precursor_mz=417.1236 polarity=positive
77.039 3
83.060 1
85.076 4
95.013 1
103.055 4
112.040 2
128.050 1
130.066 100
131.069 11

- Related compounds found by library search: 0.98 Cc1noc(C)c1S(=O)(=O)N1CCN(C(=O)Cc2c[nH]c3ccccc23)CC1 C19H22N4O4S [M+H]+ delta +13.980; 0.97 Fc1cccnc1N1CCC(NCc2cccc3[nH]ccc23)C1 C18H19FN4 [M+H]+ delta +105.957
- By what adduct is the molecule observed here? [M+H]+
- Anyone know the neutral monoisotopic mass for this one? 416.1154
- What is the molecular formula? C19H20N4O5S
- Which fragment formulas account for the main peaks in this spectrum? 130.066 C9H8N+; 85.076 C4H9N2+
- Tentative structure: NC(=O)c1ccc(S(=O)(=O)N2CCN(C(=O)Cc3c[nH]c4ccccc34)CC2)o1
- Instrument: Bruker timsTOF Pro 2
- Which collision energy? 60 eV
- CCS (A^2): 189.9
